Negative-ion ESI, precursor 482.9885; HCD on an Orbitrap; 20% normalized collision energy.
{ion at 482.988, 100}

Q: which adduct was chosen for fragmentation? [M-H]-
What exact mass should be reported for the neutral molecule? 483.9975
Formula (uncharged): C19H12Cl2F2N4O3S
